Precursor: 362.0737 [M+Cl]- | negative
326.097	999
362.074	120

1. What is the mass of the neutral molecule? 327.1041
2. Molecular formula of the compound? C17H17N3O2S
3. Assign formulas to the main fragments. 326.097 C17H16N3O2S-
4. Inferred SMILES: COc1ccc(NC(=O)CC(c2ccsc2)n2cccc2)cn1
5. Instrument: Orbitrap ID-X
6. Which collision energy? 15% (normalized)
